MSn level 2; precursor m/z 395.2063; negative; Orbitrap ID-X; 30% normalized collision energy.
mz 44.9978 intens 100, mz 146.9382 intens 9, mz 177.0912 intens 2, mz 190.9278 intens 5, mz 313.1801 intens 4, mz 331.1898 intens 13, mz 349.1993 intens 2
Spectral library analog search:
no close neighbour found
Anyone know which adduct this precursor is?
[M+HCOO]-
Formulas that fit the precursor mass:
C21H31FOS (+0.4 ppm), C15H31ClN4O3 (-1.1 ppm), C20H30O5 (-3.5 ppm); 12 CHNOPSFCl formulas within 5 ppm
What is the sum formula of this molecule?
C20H30O5
For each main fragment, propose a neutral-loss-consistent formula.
331.1898 C20H27O4-; 313.1801 C20H25O3-
Molecule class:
Prenol lipids / Diterpenoids
Structural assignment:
C=C1C(=O)C23C(O)CC4C(C)(C)CCC(O)C4(CO)C2CCC1C3O
What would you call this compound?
kamebakaurin
Where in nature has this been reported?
Isodon umbrosus, Isodon excisus and others
